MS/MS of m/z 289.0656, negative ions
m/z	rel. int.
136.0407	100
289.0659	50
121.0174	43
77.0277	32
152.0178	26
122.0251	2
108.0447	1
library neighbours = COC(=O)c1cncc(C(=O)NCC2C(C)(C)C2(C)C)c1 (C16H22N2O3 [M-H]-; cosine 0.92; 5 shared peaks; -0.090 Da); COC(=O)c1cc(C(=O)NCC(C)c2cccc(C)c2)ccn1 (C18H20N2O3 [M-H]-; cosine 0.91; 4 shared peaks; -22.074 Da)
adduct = [M-H]-
neutral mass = 290.0725
candidate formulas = C8H13F3N2O6 (+1.1 ppm), C14H14N2O3S (+1.3 ppm), C11H18ClF3OS (+3.4 ppm), C9H9F3N6O2 (-3.6 ppm), C11H12F6O2 (-4.4 ppm); 56 CHNOPSFCl formulas within 10 ppm
formula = C14H14N2O3S
precursor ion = C14H13N2O3S-
smiles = COC(=O)c1cncc(C(=O)NCCc2ccsc2)c1
name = methyl 5-{[2-(thiophen-3-yl)ethyl]carbamoyl}pyridine-3-carboxylate
instrument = Bruker timsTOF Pro 2
collision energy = stepped 20/40/60 eV
ccs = 172.3
